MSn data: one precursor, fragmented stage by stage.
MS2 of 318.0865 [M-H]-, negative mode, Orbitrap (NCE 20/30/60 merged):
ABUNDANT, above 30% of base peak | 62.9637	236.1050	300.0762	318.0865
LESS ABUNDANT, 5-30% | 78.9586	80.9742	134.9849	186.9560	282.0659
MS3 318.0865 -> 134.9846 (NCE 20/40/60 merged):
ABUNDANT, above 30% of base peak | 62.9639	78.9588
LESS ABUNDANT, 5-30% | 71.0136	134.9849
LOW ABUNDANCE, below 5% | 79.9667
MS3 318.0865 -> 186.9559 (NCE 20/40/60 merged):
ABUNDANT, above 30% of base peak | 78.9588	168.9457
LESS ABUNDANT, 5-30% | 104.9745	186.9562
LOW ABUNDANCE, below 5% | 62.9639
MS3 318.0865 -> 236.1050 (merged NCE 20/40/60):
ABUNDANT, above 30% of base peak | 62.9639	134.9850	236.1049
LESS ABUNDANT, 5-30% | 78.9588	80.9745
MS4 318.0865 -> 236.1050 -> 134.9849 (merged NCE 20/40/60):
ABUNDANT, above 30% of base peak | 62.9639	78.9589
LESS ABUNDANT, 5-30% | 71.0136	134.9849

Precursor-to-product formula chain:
C9H22NO7P2- -(C6H18NO3P)-> C3H4O4P-
C9H22NO7P2- -(C7H17NO)-> C2H5O6P2-
C9H22NO7P2- -(H3O3P)-> C9H19NO4P- -(C6H15N)-> C3H4O4P-
formula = C9H23NO7P2
class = Organic phosphonic acids and derivatives / Bisphosphonates
smiles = CCCCCN(C)CCC(O)(P(=O)(O)O)P(=O)(O)O
name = Ibandronic Acid
